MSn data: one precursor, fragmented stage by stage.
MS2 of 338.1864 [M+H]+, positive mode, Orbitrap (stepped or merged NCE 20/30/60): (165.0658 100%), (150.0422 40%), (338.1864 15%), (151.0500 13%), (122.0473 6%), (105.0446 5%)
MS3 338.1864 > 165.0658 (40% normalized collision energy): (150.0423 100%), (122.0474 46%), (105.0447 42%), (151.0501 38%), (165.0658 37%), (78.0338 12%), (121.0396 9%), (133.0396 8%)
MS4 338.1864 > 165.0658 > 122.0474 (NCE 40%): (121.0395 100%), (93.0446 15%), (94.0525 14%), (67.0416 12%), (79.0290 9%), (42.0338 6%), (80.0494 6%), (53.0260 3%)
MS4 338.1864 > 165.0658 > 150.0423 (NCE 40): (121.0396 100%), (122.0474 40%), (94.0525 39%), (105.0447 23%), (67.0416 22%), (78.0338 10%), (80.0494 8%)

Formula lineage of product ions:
C20H24N3O2+ -(C12H15N)-> C8H9N2O2+ -(C2H3O)-> C6H6N2O+
C20H24N3O2+ -(C12H15N)-> C8H9N2O2+ -(CH3)-> C7H6N2O2+
{"formula": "C20H23N3O2", "smiles": "COc1ccc(NC(=O)N2CC3(CCC3)C2c2ccccc2)c(C)n1", "name": "N-(6-methoxy-2-methylpyridin-3-yl)-1-phenyl-2-azaspiro[3.3]heptane-2-carboxamide"}
